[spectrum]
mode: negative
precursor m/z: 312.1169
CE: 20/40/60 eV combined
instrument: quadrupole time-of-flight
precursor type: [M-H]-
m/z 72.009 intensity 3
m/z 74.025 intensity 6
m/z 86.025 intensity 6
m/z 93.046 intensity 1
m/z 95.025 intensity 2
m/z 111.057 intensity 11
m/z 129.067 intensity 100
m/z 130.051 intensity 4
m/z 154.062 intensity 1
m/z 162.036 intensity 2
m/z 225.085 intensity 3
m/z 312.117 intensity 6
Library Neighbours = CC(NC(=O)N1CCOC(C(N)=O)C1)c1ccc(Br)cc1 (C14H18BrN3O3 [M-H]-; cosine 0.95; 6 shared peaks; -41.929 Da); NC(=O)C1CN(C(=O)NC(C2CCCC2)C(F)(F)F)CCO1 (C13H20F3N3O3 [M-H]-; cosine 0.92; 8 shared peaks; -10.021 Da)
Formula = C14H17F2N3O3
Precursor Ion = C14H16F2N3O3-
Fragments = 129.067 C5H9N2O2-; 111.057 C5H7N2O-; 86.025 C3H4NO2-; 74.025 C2H4NO2-; 72.009 C2H2NO2-
Smiles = CC(NC(=O)N1CCOC(C(N)=O)C1)c1cccc(F)c1F
